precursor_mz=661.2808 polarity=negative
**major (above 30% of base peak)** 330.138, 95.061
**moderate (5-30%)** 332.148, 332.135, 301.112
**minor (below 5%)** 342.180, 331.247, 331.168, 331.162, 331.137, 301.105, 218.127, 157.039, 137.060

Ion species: [2M-H]-. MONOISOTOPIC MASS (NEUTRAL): 331.1451. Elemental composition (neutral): C18H22ClN3O. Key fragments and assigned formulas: 330.138 C18H21ClN3O-, 301.112 C17H18ClN2O-, 95.061 C5H7N2-. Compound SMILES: Cc1cc(CC(=O)NC2(c3ccc(Cl)cc3)CCCCC2)n[nH]1. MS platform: Bruker timsTOF Pro 2. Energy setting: 60 eV. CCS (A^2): 253.9.
